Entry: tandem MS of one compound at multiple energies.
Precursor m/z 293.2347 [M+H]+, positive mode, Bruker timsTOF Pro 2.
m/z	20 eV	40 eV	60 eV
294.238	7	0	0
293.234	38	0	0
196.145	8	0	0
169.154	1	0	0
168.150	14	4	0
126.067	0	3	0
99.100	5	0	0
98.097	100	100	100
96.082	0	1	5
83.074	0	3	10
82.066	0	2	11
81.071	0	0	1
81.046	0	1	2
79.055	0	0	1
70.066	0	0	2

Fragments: 168.150 C9H18N3+; 98.097 C6H12N+; 83.074 C5H9N+; 82.066 C5H8N+
Formula: C16H28N4O
Smiles: CCC1(C(=O)Nc2cnn(CCC(C)C)c2C)CCCN1
